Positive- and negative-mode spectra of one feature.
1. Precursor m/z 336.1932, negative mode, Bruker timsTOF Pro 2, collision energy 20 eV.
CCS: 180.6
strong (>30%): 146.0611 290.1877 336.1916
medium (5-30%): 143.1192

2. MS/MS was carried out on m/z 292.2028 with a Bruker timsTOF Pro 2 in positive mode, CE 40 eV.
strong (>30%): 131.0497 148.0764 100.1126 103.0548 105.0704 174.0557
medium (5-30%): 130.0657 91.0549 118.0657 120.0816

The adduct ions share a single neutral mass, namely 291.1950 from 336.1932 as [M+HCOO]-, 291.1955 from 292.2028 as [M+H]+.
Assigned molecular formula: C16H25N3O2. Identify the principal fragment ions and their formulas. from the [M+HCOO]- precursor, 290.1877 C16H24N3O2-, 146.0611 C9H8NO-, 143.1192 C7H15N2O-. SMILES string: c1cc(CCNC(=O)NCC(CC)CC)cc(C(N)=O)c1.
